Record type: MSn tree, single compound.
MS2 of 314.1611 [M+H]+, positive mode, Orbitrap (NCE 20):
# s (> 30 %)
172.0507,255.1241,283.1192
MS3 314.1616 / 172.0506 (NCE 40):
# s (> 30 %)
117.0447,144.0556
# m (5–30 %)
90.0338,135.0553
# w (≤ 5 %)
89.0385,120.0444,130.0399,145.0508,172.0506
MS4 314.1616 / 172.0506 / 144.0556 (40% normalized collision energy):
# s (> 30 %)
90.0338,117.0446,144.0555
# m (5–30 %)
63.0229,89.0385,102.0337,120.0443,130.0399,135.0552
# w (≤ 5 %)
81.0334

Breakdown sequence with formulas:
C16H20N5O2+, minus C7H14N2O gives C9H6N3O+, minus CO gives C8H6N3+
Formula	C16H19N5O2
Smiles	N(C)C(=O)C1CCCCN1C(=O)c1cccc(-c2ncn[nH]2)c1
